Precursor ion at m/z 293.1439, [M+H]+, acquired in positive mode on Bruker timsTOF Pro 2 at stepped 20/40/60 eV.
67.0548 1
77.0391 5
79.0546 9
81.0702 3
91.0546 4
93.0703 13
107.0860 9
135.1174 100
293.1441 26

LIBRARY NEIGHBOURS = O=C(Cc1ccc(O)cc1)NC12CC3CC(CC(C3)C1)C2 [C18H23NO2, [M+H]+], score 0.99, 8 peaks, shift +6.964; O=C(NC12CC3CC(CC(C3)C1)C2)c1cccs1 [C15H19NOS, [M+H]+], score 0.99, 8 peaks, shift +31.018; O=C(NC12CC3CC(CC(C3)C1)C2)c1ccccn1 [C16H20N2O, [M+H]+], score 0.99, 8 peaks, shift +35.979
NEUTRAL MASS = 292.1358
FORMULA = C14H20N4OS
SMILES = O=C(CSc1nnc[nH]1)NC12CC3CC(CC(C3)C1)C2
